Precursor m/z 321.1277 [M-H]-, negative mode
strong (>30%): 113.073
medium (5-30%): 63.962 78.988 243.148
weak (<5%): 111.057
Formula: C16H22N2O3S
Precursor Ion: C16H21N2O3S-
Fragments: 113.073 C5H9N2O-; 78.988 CH3O2S-; 63.962 O2S-
Smiles: CS(=O)(=O)N1CCCC1C(=O)NC1CCCc2ccccc21
Instrument: Bruker timsTOF Pro 2
Collision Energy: 40 eV
Ccs: 174.6
